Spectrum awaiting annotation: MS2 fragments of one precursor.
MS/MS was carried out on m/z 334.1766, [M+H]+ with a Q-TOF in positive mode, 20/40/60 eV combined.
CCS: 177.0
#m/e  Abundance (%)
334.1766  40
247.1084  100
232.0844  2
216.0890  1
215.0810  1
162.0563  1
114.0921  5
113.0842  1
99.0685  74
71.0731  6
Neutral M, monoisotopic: 333.1689
Elemental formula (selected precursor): C17H24N3O4+
Formula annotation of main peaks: 247.1084 C13H15N2O3+, 99.0685 C5H9NO+, 71.0731 C4H9N+
Looking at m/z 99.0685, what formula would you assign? C5H9NO+
In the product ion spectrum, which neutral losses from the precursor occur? C4H9NO (morpholine) to 247.1084
What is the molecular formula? C17H23N3O4
Unsaturation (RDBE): 8
Functional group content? amide; methoxy; tertiary amine; nitrile; benzene ring; morpholine
Candidate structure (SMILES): COc1cc(C#N)ccc1OCC(=O)N(C)CCN1CCOCC1
